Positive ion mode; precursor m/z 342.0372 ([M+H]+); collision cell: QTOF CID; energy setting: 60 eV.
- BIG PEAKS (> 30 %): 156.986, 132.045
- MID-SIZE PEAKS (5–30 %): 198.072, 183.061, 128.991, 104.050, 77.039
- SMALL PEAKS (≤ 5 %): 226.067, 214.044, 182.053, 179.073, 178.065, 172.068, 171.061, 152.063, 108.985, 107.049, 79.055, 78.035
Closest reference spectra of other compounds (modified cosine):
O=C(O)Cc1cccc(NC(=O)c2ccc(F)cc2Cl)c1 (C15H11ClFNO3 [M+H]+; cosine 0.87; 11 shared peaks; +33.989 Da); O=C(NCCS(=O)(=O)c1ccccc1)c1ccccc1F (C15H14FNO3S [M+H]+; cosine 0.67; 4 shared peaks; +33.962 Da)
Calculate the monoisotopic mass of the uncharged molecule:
341.0289
Formulas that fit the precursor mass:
C13H7ClF3N5O (+2.3 ppm), C15H13ClFNO3S (+3.1 ppm), C9H15ClF3NO5S (-3.6 ppm); 114 CHNOPSFCl formulas within 10 ppm
Formula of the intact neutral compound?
C15H13ClFNO3S
Please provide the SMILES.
c1cc(CS(C)(=O)=O)cc(NC(=O)c2ccc(Cl)cc2F)c1
